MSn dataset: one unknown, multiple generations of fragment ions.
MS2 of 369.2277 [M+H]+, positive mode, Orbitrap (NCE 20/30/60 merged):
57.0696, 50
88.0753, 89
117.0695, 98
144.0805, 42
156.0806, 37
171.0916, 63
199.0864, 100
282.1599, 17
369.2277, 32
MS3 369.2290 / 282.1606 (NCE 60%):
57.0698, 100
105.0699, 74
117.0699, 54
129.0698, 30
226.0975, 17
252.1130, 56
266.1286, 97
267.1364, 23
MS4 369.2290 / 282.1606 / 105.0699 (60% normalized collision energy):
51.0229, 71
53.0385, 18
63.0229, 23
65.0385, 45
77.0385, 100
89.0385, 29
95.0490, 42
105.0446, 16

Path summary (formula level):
C21H29N4O2+, minus C4H9NO gives C17H20N3O+, minus C9H11N3O gives C8H9+
{"formula": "C21H28N4O2", "smiles": "Cc1ccc(C(CNc2oc(C(C)(C)C)nc2C#N)N2CCOCC2)cc1"}
